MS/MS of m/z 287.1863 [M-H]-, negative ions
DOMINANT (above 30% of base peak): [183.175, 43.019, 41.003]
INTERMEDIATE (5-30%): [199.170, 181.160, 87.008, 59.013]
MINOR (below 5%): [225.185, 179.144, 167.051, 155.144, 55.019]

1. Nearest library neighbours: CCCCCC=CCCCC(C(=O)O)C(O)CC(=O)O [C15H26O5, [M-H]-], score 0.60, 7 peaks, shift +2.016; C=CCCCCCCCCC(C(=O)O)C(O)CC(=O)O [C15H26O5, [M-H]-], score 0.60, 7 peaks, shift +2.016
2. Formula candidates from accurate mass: C15H28O5 (-0.3 ppm), C11H24F4N4 (-0.5 ppm), C16H32S2 (-3.4 ppm), C16H29FOS (+4.4 ppm); 6 CHNOPSFCl formulas within 5 ppm
3. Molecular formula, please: C15H28O5
4. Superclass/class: Fatty acids and conjugates
5. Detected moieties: carboxylic acid; alcohol; long alkyl chain
6. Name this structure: 2-decyl-3-hydroxypentanedioic acid
7. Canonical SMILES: C(O)(CC(=O)O)C(CCCCCCCCCC)C(=O)O
8. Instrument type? Orbitrap ID-X
9. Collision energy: NCE 60
